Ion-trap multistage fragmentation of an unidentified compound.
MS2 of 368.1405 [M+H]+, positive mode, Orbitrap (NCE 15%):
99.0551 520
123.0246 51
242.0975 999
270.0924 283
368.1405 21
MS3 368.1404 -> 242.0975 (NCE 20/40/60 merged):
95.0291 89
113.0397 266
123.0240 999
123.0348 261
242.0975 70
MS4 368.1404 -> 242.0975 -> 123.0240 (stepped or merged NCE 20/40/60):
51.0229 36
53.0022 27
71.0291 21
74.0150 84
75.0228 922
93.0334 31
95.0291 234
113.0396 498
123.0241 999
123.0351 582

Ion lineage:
C20H19FN3O3+ -(C5H6N2O2)-> C15H13FNO+ -(C8H9N)-> C7H4FO+
Provide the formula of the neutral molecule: C20H18FN3O3. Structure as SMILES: Cc1cc(NC(=O)C(Cc2ccccc2)NC(=O)c2cccc(F)c2)no1.
